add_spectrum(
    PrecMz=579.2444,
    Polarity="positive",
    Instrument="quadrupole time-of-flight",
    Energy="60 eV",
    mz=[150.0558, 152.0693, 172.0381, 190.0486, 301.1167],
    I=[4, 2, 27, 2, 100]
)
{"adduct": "[2M+Na]+", "formula": "C14H18N2O4", "precursor_ion": "C28H36N4NaO8+", "fragments": "301.1167 C14H18N2NaO4+; 172.0381 C8H7NNaO2+; 150.0558 C8H8NO2+", "smiles": "Cc1cccn(CC(=O)N2CCCC(C(=O)O)C2)c1=O"}
